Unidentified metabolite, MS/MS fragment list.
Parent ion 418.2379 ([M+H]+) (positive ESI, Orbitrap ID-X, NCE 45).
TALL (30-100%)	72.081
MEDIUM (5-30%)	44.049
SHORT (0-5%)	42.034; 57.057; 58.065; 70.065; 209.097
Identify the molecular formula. C27H31NO3. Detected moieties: phenol, alcohol, tertiary amine, benzene ring. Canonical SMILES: c1(O)ccc(C(=C(CCCO)c2ccccc2)c2ccc(OCCN(C)C)cc2)cc1.
